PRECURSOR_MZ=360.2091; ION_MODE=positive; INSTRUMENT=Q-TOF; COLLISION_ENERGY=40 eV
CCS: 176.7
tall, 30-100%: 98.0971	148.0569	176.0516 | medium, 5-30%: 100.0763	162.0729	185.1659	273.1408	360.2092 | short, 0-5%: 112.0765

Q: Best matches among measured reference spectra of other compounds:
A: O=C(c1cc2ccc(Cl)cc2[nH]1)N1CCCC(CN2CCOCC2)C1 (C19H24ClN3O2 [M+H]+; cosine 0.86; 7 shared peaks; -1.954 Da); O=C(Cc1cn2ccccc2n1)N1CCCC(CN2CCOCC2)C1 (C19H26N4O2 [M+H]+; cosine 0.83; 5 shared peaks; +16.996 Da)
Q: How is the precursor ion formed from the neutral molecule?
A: [M+H]+
Q: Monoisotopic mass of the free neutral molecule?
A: 359.2009
Q: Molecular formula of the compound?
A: C20H26FN3O2
Q: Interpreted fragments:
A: 273.1408 C16H18FN2O+; 185.1659 C10H21N2O+; 176.0516 C10H7FNO+; 148.0569 C9H7FN+; 100.0763 C5H10NO+; 98.0971 C6H12N+
Q: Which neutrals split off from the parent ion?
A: C4H9NO (morpholine) to 273.1408
Q: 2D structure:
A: C1CCC(CN2CCOCC2)CN1C(=O)Cc1c[nH]c2cc(F)ccc12
